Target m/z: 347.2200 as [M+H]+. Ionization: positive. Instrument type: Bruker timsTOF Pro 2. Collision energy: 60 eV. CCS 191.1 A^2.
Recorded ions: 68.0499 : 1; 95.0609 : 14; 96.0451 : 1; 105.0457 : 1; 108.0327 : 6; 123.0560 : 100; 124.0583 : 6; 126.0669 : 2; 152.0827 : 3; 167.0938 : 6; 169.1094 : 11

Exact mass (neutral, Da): 346.2117. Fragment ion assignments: 169.1094 C7H13N4O+, 167.0938 C7H11N4O+, 123.0560 C6H7N2O+, 95.0609 C5H7N2+. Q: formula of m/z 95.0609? C5H7N2+. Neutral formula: C17H26N6O2. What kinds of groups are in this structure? amide, piperidine, pyrazole. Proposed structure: C(C)c1c(C(=O)N2CCC(c3nc(=O)[nH][nH]3)CC2)cnn1C(C)(C)C.
